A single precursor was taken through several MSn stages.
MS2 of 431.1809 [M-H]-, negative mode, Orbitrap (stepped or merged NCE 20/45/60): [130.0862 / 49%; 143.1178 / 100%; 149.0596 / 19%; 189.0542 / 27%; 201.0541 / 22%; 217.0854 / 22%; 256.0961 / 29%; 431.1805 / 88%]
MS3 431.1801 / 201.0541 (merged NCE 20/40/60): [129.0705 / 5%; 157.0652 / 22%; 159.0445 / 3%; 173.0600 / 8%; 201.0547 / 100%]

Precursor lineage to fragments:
C22H27N2O7-, minus C10H18N2O4 gives C12H9O3-
Q: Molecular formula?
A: C22H28N2O7
Q: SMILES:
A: Cc1c(CCC(=O)NCC(=O)NC(CC(C)C)C(=O)O)c(=O)oc2c(C)c(O)ccc12
Q: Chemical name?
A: EiM07-28458
